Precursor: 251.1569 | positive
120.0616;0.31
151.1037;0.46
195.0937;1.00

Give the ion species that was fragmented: [M+H]+
Neutral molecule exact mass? 250.1493
What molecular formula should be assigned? C11H20F2N2O2
Major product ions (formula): 195.0937 C7H13F2N2O2+, 151.1037 C6H13F2N2+, 120.0616 C5H8F2N+
List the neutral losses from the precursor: C4H8 (butene) to 195.0937; C5H8O2 (a Boc group, as isobutene + CO2) to 151.1037
Elucidated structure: CNCC1CC(F)(F)CN1C(=O)OC(C)(C)C
Which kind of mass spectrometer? Orbitrap ID-X
Energy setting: NCE 20%
